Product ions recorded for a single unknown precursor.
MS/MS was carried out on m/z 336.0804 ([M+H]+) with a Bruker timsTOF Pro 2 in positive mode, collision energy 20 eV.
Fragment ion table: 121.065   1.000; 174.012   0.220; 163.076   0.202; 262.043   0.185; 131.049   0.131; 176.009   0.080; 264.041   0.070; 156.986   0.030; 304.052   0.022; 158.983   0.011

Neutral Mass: 335.0724
Formula: C17H15ClFNO3
Rdbe: 10
Groups: ester, amide, methoxy, benzene ring, aryl fluoride, aryl chloride
Smiles: COC(=O)CC(NC(=O)c1cc(Cl)ccc1F)c1ccccc1
Name: methyl 3-[(5-chloro-2-fluorophenyl)formamido]-3-phenylpropanoate
